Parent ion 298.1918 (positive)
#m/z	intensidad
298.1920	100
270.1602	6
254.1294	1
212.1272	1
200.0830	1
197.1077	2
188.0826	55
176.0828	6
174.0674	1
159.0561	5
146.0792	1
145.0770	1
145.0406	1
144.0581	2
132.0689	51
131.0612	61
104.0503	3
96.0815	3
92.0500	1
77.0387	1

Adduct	[M+H]+
Candidate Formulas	C18H23N3O (+1.4 ppm), C8H24FN9S (-4.8 ppm), C12H28ClN3O3 (+8.8 ppm), C15H27N3OS (-10.0 ppm); 16 CHNOPSFCl formulas within 10 ppm
Formula	C18H23N3O
Precursor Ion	C18H24N3O+
Fragments	270.1602 C16H20N3O+, 188.0826 C10H10N3O+, 176.0828 C9H10N3O+, 159.0561 C9H7N2O+, 132.0689 C8H8N2+, 131.0612 C8H7N2+, 96.0815 C6H10N+
Groups	amide, benzene ring, imidazole
Smiles	CC(C)C1N(C(=O)c2cccc3ncn(C)c23)CC12CCC2
Instrument	Bruker timsTOF Pro 2
Collision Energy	20/40/60 eV combined
Ccs	175.6
